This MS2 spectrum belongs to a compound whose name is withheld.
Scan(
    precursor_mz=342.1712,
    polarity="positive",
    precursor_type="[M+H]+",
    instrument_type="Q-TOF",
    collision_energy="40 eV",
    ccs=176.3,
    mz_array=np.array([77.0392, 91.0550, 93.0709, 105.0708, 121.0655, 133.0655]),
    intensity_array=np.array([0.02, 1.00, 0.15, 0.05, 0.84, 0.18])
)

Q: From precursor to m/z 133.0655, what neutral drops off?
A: C11H15NO3
Q: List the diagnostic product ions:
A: 91.0550 = benzyl/tropylium, 77.0392 = phenyl
Q: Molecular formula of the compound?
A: C20H23NO4
Q: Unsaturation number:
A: 10
Q: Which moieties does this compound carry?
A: amide, alcohol, methoxy, benzene ring
Q: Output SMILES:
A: COc1ccccc1CN(CCO)C(=O)C1OCCc2ccccc21
Q: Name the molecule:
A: N-(2-hydroxyethyl)-N-[(2-methoxyphenyl)methyl]-3,4-dihydro-1H-2-benzopyran-1-carboxamide
